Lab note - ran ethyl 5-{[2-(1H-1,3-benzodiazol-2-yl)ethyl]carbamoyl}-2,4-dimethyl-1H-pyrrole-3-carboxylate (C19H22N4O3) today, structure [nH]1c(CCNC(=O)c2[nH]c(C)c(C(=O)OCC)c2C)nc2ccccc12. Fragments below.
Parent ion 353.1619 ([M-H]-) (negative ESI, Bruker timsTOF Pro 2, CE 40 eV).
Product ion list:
strong (>30%): 131.0621 [C8H7N2-] 143.0613 [C9H7N2-] 160.0884 [C9H10N3-] 166.0879 [C9H12NO2-] 209.0937 [C10H13N2O3-]
medium (5-30%): 94.0666 [C6H8N-] 130.0536 [C8H6N2-] 137.0474 137.0715 [C7H9N2O-] 181.0619 [C8H9N2O3-] 186.0680 [C10H8N3O-] 191.0834 [C10H11N2O2-]
weak (<5%): 92.0514 [C6H6N-] 93.0578 119.0620 [C7H7N2-] 122.0612 [C7H8NO-] 136.0642 [C7H8N2O-] 138.0544
CCS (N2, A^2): 189.1
